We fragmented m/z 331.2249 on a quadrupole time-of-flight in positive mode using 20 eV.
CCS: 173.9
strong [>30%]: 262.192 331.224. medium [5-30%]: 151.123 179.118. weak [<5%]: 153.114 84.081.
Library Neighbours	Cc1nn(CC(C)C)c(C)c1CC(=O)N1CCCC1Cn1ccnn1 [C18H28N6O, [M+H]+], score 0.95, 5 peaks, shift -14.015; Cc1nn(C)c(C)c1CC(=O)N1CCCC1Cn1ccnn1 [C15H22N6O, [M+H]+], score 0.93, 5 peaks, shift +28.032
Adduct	[M+H]+
Neutral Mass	330.2168
Formula	C17H26N6O
Fragments	262.192 C15H24N3O+; 179.118 C10H15N2O+; 151.123 C9H15N2+
Smiles	CCc1nn(C)c(CC)c1CC(=O)N1CCCC1Cn1ccnn1
